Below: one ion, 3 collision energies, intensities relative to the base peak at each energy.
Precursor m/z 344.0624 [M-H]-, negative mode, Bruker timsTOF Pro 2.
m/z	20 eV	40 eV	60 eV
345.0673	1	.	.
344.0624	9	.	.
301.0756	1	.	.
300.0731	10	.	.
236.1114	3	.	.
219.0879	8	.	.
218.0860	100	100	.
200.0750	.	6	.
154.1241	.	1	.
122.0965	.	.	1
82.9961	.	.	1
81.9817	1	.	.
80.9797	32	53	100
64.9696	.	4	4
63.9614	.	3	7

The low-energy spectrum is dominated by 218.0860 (C9H16NO3S-), the high-energy spectrum by 80.9797 (C4HS-).
Label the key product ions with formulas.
300.0731 C13H18NO3S2-; 218.0860 C9H16NO3S-; 80.9797 C4HS-
Formula:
C14H19NO5S2
Enter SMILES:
O=C(O)c1csc(S(=O)(=O)NC(C2CC2)C2CCCCO2)c1
